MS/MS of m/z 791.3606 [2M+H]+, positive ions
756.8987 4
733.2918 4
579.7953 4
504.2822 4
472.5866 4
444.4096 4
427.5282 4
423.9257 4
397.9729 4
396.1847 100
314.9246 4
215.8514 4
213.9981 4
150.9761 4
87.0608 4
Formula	C21H22FN5O2
Smiles	Cn1ccnc1C(NC(=O)c1cc(N2CCOCC2)ccn1)c1ccccc1F
Instrument	Bruker timsTOF Pro 2
Collision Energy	20 eV
Ccs	271.2
